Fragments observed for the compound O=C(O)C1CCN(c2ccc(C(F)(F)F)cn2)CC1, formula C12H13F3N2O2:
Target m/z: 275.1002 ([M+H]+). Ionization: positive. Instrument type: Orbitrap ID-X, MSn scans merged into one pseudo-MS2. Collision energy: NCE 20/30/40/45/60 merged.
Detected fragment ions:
dominant, > 30 %: 131.060,148.037,164.032,175.048,201.063,229.095,275.100
intermediate, 5–30 %: 104.013,146.021,199.048,227.079,257.089
